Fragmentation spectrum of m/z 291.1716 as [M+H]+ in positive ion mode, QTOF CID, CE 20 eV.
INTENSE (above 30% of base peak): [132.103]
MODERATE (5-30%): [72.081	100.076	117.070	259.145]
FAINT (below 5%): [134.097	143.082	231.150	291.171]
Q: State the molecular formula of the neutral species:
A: C16H22N2O3
Q: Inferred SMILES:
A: COC(=O)C(C)(C)CNC(=O)NC1Cc2ccccc2C1
